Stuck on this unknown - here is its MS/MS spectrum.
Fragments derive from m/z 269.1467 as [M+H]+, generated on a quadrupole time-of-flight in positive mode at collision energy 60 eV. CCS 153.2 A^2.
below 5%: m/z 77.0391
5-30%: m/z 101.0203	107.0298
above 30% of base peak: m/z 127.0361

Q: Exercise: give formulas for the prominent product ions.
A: 127.0361 C7H5F2+
Q: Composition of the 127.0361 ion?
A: C7H5F2+
Q: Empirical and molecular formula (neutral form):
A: C14H18F2N2O
Q: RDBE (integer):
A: 6
Q: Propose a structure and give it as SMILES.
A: c1cc(F)c(CN2CCCCC2CC(N)=O)c(F)c1
Q: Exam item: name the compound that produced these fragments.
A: 2-{1-[(2,6-difluorophenyl)methyl]piperidin-2-yl}acetamide
